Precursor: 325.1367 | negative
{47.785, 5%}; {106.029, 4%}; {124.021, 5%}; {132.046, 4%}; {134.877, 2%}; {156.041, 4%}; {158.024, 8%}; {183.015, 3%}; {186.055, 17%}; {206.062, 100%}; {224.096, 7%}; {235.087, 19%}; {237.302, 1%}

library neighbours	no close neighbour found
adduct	[M-H]-
neutral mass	326.1442
formula	C16H20F2N2O3
smiles	CC(C)CNC(=O)c1cc(F)c(NC(=O)C2CCCO2)c(F)c1
name	(2R)-N-{2,6-difluoro-4-[(2-methylpropyl)carbamoyl]phenyl}oxolane-2-carboxamide
instrument	Bruker timsTOF Pro 2
collision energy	40 eV
ccs	196.9
